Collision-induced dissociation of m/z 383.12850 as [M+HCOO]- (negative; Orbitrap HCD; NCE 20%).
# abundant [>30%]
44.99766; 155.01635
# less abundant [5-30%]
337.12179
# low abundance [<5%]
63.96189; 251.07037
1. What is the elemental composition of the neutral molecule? C16H22N2O4S
2. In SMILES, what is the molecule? CC(=O)NCC(=O)N1CCC(S(=O)(=O)Cc2ccccc2)CC1
